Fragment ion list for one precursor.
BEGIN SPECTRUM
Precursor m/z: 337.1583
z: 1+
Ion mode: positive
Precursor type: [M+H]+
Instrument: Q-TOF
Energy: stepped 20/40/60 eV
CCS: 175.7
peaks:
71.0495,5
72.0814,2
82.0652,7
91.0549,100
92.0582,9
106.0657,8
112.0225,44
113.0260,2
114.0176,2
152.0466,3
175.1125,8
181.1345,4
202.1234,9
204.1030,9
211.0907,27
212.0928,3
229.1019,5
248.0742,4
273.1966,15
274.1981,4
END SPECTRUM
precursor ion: C17H25N2O3S+
fragments: 248.0742 C13H14NO2S+; 229.1019 C10H17N2O2S+; 211.0907 C10H15N2OS+; 112.0225 C5H6NS+; 106.0657 C7H8N+; 91.0549 C7H7+; 82.0652 C5H8N+; 71.0495 C4H7O+
formula: C17H24N2O3S
rdbe: 7
smiles: CN(C(=O)C1CCN(S(=O)(=O)Cc2ccccc2)CC1)C1CC1
